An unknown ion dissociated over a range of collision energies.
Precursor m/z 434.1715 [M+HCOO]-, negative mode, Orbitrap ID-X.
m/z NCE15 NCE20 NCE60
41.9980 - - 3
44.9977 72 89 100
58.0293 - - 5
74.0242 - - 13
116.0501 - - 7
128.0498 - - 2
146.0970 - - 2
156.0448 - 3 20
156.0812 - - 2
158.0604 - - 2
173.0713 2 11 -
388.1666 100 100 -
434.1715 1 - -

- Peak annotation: 388.1666 C23H22N3O3-; 173.0713 C10H9N2O-; 156.0448 C10H6NO-; 74.0242 C2H4NO2-
- Chemical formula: C23H23N3O3
- Compound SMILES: O=C1COCC(CC2CN(C(=O)Cn3ccc4ccccc43)c3ccccc32)N1
